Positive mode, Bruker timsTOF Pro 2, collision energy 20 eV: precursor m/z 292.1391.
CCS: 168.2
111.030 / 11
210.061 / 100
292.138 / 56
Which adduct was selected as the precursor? [M+H]+. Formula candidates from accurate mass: C10H21ClF3N3O (-2.4 ppm), C11H16F3N5O (+3.9 ppm), C9H21N7S2 (+6.3 ppm), C10H20F3NO5 (+8.5 ppm); 17 CHNOPSFCl formulas within 10 ppm. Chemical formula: C11H16F3N5O. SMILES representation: O=C(NCC(F)(F)F)Nc1ncn(C2CCCCC2)n1.
